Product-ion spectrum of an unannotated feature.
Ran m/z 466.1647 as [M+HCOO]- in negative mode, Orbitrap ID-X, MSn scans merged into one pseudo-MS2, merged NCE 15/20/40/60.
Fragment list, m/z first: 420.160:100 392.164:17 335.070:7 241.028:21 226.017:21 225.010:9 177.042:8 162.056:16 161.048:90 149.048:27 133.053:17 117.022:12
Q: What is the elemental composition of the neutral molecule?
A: C20H27N3O5S
Q: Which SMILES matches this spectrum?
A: CC1Oc2ccc(S(=O)(=O)N3CCC(C(=O)NC4CCCC4)CC3)cc2NC1=O
